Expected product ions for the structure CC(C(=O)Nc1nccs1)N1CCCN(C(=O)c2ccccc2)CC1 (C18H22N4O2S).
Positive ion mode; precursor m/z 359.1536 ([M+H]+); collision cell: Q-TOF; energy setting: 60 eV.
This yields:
m/z 105.034 intensidad 100 (C7H5O+)
m/z 174.093 intensidad 35 (C11H12NO+)
m/z 77.040 intensidad 30 (C6H5+)
m/z 162.093 intensidad 2 (C10H12NO+)
m/z 176.109 intensidad 2
CCS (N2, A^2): 179.7
